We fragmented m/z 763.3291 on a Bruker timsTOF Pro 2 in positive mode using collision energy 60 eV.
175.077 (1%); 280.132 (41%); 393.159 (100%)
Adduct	[2M+Na]+
Neutral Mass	370.1693
Formula	C21H23FN2O3
Rdbe	11
Smiles	CC1(C)COc2c(C(=O)N3CCC(Oc4ncccc4F)CC3)cccc21
Name	2-{[1-(3,3-dimethyl-2,3-dihydro-1-benzofuran-7-carbonyl)piperidin-4-yl]oxy}-3-fluoropyridine
